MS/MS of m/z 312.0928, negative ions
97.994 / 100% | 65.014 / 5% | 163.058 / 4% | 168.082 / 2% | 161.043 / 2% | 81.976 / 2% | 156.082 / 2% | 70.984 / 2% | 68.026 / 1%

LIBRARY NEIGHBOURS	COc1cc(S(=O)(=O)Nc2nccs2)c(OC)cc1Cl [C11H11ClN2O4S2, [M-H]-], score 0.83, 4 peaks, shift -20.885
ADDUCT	[M-H]-
FORMULA	C15H15N5OS
GROUPS	amide, benzene ring, thiazole
SMILES	Cc1ccc(Cc2cnc(NC(=O)c3c[nH]nn3)s2)cc1C
INSTRUMENT	Bruker timsTOF Pro 2
COLLISION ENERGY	60 eV
CCS	184.6
